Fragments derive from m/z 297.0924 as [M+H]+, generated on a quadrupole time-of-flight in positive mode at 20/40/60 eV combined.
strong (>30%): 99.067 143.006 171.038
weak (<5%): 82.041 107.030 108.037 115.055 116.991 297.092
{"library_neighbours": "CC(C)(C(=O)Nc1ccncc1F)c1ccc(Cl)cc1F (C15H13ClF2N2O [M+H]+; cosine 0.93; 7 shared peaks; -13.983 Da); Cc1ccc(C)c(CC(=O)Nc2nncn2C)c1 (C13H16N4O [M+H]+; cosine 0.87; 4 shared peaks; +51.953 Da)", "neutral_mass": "296.0840", "candidate_formulas": "C5H16Cl2F2N8 (+2.8 ppm), C10H17FN2O5S (+3.0 ppm), C13H14ClFN4O (+3.7 ppm); 48 CHNOPSFCl formulas within 10 ppm", "formula": "C13H14ClFN4O", "fragments": "171.038 C9H9ClF+, 99.067 C3H7N4+", "groups": "amide; benzene ring; aryl fluoride; aryl chloride", "smiles": "Cc1nc(NC(=O)C(C)(C)c2ccc(Cl)cc2F)n[nH]1"}
